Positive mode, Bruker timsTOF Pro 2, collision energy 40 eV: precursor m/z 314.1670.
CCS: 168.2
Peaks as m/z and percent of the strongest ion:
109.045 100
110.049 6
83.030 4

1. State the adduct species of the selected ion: [M+H]+
2. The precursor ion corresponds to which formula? C18H21FN3O+
3. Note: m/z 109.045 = C7H6F+
4. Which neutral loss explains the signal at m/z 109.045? C11H15N3O
5. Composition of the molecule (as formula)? C18H20FN3O
6. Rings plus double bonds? 10
7. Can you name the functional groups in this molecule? amide; benzene ring; aryl fluoride
8. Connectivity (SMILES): O=C(c1cnccn1)N(Cc1ccccc1F)C1CCCCC1
